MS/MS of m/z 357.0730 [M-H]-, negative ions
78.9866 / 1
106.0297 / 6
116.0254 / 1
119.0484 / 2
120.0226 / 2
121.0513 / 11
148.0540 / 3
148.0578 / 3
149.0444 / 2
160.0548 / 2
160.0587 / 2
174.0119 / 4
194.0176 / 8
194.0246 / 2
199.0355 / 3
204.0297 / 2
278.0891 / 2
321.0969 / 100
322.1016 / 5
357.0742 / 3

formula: C15H14ClF3N4O
precursor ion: C15H13ClF3N4O-
groups: amide, benzene ring, pyrazole, trifluoromethyl, aryl chloride
smiles: Cn1ncc(C(=O)NC2(c3cc(C(F)(F)F)ccc3Cl)CC2)c1N
instrument: Bruker timsTOF Pro 2
collision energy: 20/40/60 eV combined
ccs: 180.3
